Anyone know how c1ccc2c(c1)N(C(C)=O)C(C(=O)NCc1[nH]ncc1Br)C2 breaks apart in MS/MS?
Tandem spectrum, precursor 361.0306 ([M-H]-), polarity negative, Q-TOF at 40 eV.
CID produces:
319.020 (12), 215.977 (2), 203.081 (4), 174.952 (9), 173.967 (5), 161.072 (100), 144.941 (24), 144.045 (7), 143.061 (18), 116.051 (17), 78.918 (5)
CCS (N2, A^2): 184.2
